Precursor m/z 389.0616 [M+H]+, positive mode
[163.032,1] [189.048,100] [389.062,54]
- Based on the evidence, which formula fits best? C18H16N2O4S2
- What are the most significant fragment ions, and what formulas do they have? 189.048 C10H9N2S+
- Structure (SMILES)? CS(=O)(=O)c1cccc(C(=O)OC2CN(c3nc4ccccc4s3)C2)c1
- Which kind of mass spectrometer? Orbitrap ID-X
- CE: 20% (normalized)
